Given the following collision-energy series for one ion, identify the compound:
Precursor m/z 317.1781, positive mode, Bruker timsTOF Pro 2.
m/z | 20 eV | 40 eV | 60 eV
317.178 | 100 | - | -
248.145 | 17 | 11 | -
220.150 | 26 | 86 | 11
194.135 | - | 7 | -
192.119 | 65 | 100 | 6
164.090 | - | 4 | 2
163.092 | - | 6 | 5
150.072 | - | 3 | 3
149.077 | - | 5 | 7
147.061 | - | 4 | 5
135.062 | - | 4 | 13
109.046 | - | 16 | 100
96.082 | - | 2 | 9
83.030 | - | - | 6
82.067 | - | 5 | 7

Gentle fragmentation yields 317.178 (C17H22FN4O+) as the main ion, while stronger fragmentation makes 109.046 (C7H6F+) the main ion.
ADDUCT	[M+H]+
FRAGMENTS	248.145 C15H19FNO+, 220.150 C14H19FN+, 192.119 C12H15FN+, 135.062 C9H8F+, 109.046 C7H6F+
FORMULA	C17H21FN4O
SMILES	CC(C(=O)N1CCC(Cc2ccc(F)cc2)CC1)n1cncn1
